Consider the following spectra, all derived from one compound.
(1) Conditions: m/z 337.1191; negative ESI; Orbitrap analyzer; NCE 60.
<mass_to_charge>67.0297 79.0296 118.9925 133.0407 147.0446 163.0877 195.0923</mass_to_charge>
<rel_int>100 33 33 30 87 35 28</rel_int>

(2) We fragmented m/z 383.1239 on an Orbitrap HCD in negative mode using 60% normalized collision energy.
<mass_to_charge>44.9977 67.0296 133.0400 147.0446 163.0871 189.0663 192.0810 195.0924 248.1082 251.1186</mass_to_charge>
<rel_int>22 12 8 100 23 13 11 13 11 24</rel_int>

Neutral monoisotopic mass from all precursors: 338.1264 from 337.1191 as [M-H]-; 338.1257 from 383.1239 as [M+HCOO]-.
1. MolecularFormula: C19H18N2O4
2. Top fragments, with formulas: from the [M-H]- precursor, 163.0877 C9H11N2O-; 147.0446 C9H7O2-; 133.0407 C7H5N2O-
3. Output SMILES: CCC(=O)Nc1ccc(NC(=O)CC2OC(=O)c3ccccc32)cc1
